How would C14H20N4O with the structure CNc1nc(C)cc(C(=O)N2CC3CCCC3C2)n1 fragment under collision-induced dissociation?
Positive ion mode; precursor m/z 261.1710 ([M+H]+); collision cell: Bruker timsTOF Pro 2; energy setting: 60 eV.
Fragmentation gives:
**over 30%** 95.0608 [C5H7N2+]; 81.0449
**5 to 30%** 122.0717 [C6H8N3+]; 80.0501 [C5H6N+]; 78.0340 [C5H4N+]; 82.0529; 97.0765; 105.0451 [C6H5N2+]
Ion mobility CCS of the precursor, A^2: 169.6
